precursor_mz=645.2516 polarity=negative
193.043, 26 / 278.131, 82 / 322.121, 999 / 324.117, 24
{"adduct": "[2M-H]-", "formula": "C17H22ClNO3", "name": "1-[3-(3-chlorophenyl)-2,2-dimethylpropanoyl]piperidine-4-carboxylic acid", "smiles": "c1c(Cl)cccc1CC(C)(C)C(=O)N1CCC(C(=O)O)CC1", "instrument": "Bruker timsTOF Pro 2", "collision_energy": "20/40/60 eV combined", "ccs": "255.5"}
